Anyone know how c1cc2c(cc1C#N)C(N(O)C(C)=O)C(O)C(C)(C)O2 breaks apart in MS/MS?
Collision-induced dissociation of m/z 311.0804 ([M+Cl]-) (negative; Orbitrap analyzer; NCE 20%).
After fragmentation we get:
TALL [> 30 %]:
59.0134, 275.1030
MEDIUM [5–30 %]:
174.9556, 311.0794
SHORT [≤ 5 %]:
145.0401
